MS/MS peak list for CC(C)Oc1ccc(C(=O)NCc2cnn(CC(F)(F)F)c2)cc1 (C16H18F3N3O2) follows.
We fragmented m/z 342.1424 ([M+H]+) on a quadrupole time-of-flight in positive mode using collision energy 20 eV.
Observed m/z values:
163.0760/100 C10H11O2+, 163.0481/29 C6H6F3N2+, 121.0286/14 C7H5O2+, 151.0483/11 C5H6F3N2+, 192.1023/10 C11H14NO2+, 342.1429/6 C16H19F3N3O2+, 150.0552/2 C8H8NO2+
